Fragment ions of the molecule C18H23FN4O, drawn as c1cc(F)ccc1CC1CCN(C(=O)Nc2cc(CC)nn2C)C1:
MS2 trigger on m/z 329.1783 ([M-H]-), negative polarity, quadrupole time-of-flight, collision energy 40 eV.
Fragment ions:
82.0673; 5 / 95.0305; 31 / 109.0471; 38 / 120.0199; 18 / 123.0573; 5 / 134.0711; 5 / 134.0733; 5 / 135.0445; 20 / 149.0758; 13 / 150.0676; 100 / 176.0866; 22 / 193.1107; 5 / 329.1804; 22
Ion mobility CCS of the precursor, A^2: 186.8
